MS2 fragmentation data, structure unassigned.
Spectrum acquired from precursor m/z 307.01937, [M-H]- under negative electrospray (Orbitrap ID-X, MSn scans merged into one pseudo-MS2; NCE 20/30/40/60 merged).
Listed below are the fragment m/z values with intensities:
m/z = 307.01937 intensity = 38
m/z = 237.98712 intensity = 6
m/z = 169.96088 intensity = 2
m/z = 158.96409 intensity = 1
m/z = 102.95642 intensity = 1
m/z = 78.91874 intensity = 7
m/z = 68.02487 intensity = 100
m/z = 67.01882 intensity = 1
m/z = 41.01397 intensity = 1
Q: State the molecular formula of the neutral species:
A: C12H13BrN4O
Q: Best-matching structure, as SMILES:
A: CC(CC(=O)Nc1ccc(Br)cc1)n1cncn1
